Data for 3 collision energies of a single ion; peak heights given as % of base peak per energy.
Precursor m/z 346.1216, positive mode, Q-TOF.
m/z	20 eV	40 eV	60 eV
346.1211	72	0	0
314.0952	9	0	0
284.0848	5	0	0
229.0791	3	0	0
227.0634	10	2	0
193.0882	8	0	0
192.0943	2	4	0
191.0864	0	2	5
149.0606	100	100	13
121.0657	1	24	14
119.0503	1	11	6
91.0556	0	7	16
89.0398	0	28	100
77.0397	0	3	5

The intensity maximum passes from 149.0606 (C9H9O2+) at low energy to 89.0398 (C7H5+) at high energy.
ADDUCT	[M+H]+
FORMULA	C19H20ClNO3
SMILES	N1(C(=O)c2cccc(COC)c2)CCOC(c2cccc(Cl)c2)C1
